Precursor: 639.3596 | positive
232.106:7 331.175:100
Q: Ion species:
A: [2M+Na]+
Q: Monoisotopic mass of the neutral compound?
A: 308.1848
Q: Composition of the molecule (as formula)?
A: C15H24N4O3
Q: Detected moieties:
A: amide, urea, piperidine
Q: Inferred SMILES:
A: Cc1cc(C(=O)NC2CCN(C(=O)NC(C)(C)C)CC2)on1
Q: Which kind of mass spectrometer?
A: Bruker timsTOF Pro 2
Q: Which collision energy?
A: stepped 20/40/60 eV
Q: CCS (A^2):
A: 248.7
